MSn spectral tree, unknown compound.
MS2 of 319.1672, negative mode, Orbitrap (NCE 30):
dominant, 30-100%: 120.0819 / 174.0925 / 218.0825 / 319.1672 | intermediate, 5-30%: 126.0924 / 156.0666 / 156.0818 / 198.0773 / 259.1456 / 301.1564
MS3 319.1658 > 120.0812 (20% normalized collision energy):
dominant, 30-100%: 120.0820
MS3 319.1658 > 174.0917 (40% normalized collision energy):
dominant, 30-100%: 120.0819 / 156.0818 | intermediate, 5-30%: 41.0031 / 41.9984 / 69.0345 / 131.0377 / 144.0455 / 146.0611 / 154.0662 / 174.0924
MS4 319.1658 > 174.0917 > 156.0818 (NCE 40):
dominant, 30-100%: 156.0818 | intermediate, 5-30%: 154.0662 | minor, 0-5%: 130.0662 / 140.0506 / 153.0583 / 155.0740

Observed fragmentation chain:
C17H23N2O4- -(C9H13NO4)-> C8H10N-
C17H23N2O4- -(C6H11NO3)-> C11H12NO- -(H2O)-> C11H10N-
- Which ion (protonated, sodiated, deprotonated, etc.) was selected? [M-H]-
- Neutral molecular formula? C17H24N2O4
- In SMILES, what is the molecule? CCc1ccccc1NC(=O)CC(NCC1CCCO1)C(=O)O
